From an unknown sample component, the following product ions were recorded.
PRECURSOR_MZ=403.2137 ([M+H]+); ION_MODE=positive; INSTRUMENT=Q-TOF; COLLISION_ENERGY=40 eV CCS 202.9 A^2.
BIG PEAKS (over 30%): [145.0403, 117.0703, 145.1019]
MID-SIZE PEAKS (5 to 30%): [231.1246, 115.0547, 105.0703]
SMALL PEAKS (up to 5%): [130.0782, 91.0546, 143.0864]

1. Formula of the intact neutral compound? C24H26N4O2
2. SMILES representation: Cc1ccccc1C1(C(=O)N2CCN(C(=O)c3ccc4[nH]cnc4c3)CC2)CCC1
